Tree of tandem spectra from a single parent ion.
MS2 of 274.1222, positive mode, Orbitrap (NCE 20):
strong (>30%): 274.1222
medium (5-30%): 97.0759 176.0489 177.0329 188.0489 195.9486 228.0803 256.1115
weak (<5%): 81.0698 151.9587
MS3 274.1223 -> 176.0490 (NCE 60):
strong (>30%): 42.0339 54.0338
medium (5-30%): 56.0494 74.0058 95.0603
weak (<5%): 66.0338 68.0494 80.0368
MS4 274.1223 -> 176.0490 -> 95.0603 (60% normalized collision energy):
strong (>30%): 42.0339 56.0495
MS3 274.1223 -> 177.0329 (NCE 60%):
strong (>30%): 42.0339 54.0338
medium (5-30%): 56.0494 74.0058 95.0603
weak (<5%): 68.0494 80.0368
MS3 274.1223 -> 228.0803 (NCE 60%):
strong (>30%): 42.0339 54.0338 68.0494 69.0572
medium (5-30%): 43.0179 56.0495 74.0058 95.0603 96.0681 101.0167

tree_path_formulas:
C11H20N3O3S+ -(C6H10O)-> C5H10N3O2S+ -(H3NO2S)-> C5H7N2+
C11H20N3O3S+ -(C2H6O)-> C9H14N3O2S+
adduct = [M+H]+
formula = C11H19N3O3S
smiles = n1c(S(=O)(=O)N2CCCC2CCO)cn(C)c1C
